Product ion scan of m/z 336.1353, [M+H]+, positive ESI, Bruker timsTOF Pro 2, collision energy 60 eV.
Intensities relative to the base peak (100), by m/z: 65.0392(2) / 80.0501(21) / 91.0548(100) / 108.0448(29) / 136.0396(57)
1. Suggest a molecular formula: C19H17N3O3
2. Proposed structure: Cc1ccc(C(=O)Nc2cccn(Cc3ccccc3)c2=O)c(=O)[nH]1
